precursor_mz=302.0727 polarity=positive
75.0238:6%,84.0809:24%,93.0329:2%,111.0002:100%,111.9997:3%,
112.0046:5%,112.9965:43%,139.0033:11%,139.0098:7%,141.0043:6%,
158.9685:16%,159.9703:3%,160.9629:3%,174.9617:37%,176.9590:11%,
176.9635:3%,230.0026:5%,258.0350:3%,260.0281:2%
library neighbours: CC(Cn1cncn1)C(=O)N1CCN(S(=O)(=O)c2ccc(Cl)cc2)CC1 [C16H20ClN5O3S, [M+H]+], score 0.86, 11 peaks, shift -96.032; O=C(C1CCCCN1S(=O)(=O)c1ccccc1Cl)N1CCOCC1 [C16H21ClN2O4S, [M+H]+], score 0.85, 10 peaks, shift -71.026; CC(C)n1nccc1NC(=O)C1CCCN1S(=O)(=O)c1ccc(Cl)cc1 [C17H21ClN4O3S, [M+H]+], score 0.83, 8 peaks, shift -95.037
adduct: [M+NH4]+
formula: C12H13ClN2O2S
precursor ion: C12H17ClN3O2S+
smiles: CN(C1(C#N)CCC1)S(=O)(=O)c1ccccc1Cl
instrument: Bruker timsTOF Pro 2
collision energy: 40 eV
ccs: 165.2
